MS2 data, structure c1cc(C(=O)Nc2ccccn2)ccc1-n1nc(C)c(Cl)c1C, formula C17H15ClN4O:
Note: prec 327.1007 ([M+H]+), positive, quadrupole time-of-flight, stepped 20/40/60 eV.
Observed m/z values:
Large (> 30 %): m/z 233.0480 / 327.1012
Medium (5–30 %): m/z 78.0348 / 128.0498 / 129.0566 / 164.0265 / 169.0755 / 170.0829 / 205.0525 / 309.0907
Small (≤ 5 %): m/z 101.0390 / 102.0466 / 137.0156 / 141.0686 / 155.0608 / 203.0374 / 204.0443
